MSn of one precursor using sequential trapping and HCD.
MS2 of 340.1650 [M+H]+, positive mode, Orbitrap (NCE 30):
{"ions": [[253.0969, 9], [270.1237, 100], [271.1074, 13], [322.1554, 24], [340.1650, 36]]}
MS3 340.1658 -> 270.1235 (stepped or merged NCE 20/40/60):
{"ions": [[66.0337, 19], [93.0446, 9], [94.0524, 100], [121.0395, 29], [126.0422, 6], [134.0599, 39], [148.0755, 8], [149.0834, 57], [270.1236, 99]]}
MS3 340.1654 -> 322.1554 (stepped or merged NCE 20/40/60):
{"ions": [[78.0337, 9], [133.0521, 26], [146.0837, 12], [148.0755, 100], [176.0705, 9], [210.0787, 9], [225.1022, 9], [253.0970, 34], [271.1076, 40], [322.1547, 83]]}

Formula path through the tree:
C19H22N3O3+ -(C4H6O)-> C15H16N3O2+
C19H22N3O3+ -(H2O)-> C19H20N3O2+
1. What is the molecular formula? C19H21N3O3
2. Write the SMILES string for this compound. COc1ccc2c(c1)CCN2C(=O)c1ccnc(NC(=O)C(C)C)c1
